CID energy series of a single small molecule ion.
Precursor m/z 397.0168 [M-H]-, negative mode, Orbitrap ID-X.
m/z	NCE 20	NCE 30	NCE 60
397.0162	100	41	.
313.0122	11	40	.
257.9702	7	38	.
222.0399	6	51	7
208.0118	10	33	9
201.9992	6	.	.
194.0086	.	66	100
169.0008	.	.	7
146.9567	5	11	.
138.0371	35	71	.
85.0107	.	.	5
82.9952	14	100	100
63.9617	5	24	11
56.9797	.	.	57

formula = C16H18N2O2S4
smiles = s1cccc1C(CC)NS(=O)(=O)c1ccc(-c2nc(CC)cs2)s1
name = 5-(4-ETHYL-1,3-THIAZOL-2-YL)-N-[1-(THIOPHEN-2-YL)PROPYL]THIOPHENE-2-SULFONAMIDE
